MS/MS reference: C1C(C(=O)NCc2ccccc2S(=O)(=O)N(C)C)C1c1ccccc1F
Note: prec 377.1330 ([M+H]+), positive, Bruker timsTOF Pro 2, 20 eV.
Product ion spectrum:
135.061 2
162.072 2
163.056 55
215.085 2
332.076 100
334.075 8
